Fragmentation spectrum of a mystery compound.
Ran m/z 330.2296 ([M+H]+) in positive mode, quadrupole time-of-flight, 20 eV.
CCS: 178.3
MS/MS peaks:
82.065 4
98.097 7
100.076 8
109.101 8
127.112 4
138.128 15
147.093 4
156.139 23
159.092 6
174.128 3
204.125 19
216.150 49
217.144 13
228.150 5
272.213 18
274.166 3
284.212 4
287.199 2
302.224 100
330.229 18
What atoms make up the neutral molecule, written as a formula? C18H27N5O. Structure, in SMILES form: c1(C)cccc(C)c1-n1nnnc1CNC1CC(C)(C)OC1(C)C. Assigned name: N-{[1-(2,6-dimethylphenyl)-1H-1,2,3,4-tetrazol-5-yl]methyl}-2,2,5,5-tetramethyloxolan-3-amine.
